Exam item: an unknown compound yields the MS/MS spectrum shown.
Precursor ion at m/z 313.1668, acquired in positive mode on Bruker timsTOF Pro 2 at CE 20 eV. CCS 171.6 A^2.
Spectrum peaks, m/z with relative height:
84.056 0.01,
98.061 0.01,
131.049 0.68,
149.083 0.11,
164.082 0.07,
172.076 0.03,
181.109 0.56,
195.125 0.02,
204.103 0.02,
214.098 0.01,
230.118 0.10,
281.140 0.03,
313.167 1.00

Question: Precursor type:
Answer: [M+H]+
Question: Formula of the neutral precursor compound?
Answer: C17H20N4O2
Question: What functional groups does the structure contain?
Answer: methoxy; tertiary amine; benzene ring; pyrrolidine; furan
Question: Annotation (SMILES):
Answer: COC1CC(c2nc(C)n[nH]2)N(Cc2coc3ccccc23)C1
